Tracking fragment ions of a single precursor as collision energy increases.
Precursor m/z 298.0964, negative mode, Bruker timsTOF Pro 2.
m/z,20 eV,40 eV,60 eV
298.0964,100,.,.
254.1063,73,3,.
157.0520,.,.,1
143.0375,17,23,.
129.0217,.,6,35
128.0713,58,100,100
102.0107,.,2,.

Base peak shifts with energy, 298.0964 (C13H17ClN3O3-) first, then 128.0713 (C6H10NO2-) at the top of the ramp.
Q: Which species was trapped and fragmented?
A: [M-H]-
Q: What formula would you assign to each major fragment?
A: 254.1063 C12H17ClN3O-; 143.0375 C6H8ClN2-; 129.0217 C5H6ClN2-; 128.0713 C6H10NO2-
Q: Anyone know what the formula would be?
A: C13H18ClN3O3
Q: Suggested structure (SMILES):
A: O=C(Cn1nc(C)c(Cl)c1C)N1CCCC(C(=O)O)C1
Q: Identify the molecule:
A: 1-[2-(4-chloro-3,5-dimethyl-1H-pyrazol-1-yl)acetyl]piperidine-3-carboxylic acid
